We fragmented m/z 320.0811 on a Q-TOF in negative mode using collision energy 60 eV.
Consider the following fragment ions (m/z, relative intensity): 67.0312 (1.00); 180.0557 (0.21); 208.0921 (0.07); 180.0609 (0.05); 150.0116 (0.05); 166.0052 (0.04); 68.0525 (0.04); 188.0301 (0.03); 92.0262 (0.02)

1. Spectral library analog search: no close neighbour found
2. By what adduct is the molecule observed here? [M-H]-
3. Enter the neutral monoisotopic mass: 321.0880
4. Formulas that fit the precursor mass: C15H16ClN3O3 (+1.1 ppm), C11H17F2N5S2 (-3.0 ppm), C10H17Cl2N7O (+3.8 ppm), C9H21Cl2N3O5 (+7.9 ppm); 66 CHNOPSFCl formulas within 10 ppm
5. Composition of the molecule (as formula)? C15H16ClN3O3
6. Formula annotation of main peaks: 166.0052 C8H5ClNO-; 150.0116 C8H5ClN-; 67.0312 C3H3N2-
7. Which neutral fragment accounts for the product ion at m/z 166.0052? C7H10N2O2
8. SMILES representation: CCn1nccc1C(=O)Nc1c(C)cc(Cl)cc1C(=O)OC
